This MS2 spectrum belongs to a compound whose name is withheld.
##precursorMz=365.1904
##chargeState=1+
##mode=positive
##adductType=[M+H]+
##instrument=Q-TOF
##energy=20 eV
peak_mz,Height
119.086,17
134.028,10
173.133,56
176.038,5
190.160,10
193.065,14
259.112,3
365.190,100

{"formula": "C19H28N2O3S", "smiles": "Cc1ccc(C2(CNC(=O)CCN3CCCS3(=O)=O)CCC2)cc1C"}
